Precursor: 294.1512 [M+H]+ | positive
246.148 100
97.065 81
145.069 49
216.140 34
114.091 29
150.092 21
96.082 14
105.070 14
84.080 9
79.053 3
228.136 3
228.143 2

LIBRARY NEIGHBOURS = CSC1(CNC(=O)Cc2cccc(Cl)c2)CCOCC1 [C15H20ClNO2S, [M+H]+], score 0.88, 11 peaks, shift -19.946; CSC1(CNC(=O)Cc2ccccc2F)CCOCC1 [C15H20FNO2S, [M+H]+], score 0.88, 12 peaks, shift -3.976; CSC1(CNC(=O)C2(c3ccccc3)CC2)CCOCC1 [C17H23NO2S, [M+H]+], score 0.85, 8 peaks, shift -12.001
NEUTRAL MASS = 293.1449
FORMULA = C16H23NO2S
PRECURSOR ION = C16H24NO2S+
FRAGMENTS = 246.148 C15H20NO2+; 150.092 C9H12NO+; 145.069 C7H13OS+; 114.091 C6H12NO+; 97.065 C6H9O+
SMILES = CSC1(CNC(=O)Cc2cccc(C)c2)CCOCC1
NAME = 2-(3-methylphenyl)-N-{[4-(methylsulfanyl)oxan-4-yl]methyl}acetamide
INSTRUMENT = Bruker timsTOF Pro 2
COLLISION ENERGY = 20 eV
CCS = 169.2
